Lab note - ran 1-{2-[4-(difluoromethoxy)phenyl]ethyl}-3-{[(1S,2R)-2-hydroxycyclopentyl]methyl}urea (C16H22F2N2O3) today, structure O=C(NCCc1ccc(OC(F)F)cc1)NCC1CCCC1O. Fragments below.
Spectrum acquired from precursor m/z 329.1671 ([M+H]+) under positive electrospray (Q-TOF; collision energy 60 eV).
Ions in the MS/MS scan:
77.040|27
79.055|52
81.071|99 [C6H9+]
91.055|17
93.071|8
98.098|33 [C6H12N+]
103.055|41
116.108|2 [C6H14NO+]
121.066|100
123.061|3
131.050|7 [C9H7O+]
171.063|14 [C9H9F2O+]
CCS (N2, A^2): 168.1
